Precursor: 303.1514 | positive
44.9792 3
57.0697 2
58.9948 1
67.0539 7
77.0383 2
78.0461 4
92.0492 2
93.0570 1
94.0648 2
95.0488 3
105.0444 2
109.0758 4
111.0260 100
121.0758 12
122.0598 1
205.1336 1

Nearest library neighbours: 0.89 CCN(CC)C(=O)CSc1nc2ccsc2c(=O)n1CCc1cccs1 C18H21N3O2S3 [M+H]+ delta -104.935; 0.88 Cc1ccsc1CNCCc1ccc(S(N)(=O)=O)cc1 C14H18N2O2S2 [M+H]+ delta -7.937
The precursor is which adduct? [M+H]+
Neutral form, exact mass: 302.1453
Anyone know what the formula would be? C17H22N2OS
Top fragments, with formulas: 121.0758 C7H9N2+, 111.0260 C6H7S+, 109.0758 C6H9N2+, 78.0461 C6H6+, 67.0539 C5H7+
Candidate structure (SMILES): CCCCC(=O)Nc1ccc(NCc2ccc(C)s2)cc1
Instrument: Orbitrap ID-X
Energy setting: 60% (normalized)
